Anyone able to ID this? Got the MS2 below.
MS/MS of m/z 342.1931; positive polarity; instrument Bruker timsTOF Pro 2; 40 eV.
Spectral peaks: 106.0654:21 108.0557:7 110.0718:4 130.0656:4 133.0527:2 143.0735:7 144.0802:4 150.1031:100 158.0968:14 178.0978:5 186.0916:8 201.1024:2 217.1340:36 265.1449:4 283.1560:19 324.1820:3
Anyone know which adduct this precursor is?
[M+H]+
Empirical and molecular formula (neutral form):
C18H23N5O2
Assigned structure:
CNC(=O)Cc1ccc(NC2CCCN(c3cnn(C)c3)C2=O)cc1
